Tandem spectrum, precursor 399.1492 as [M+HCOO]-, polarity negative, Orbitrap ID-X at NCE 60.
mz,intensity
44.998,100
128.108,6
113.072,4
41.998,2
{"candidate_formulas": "C18H24ClFN2O2 (-0.1 ppm), C8H22ClF3N8O2 (+1.0 ppm), C13H24ClF5N2O (+3.6 ppm); 33 CHNOPSFCl formulas within 5 ppm", "formula": "C18H24ClFN2O2", "fragments": "128.108 C7H14NO-, 113.072 C5H9N2O-", "smiles": "CN(CC1(O)CCCC1)C(=O)NC1CC(c2ccc(F)c(Cl)c2)C1"}
